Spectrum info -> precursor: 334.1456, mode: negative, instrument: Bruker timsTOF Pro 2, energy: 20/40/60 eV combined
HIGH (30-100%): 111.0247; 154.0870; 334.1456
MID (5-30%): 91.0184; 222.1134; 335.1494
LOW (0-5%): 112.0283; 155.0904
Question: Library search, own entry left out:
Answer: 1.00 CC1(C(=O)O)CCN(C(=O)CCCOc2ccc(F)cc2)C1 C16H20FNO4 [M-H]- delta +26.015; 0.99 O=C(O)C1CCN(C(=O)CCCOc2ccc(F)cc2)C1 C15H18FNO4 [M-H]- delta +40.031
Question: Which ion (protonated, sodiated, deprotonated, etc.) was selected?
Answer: [M-H]-
Question: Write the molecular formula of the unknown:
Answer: C18H22FNO4
Question: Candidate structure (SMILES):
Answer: c1c(F)cccc1OCCCC(=O)N1CCC2(CC1)CC2C(=O)O
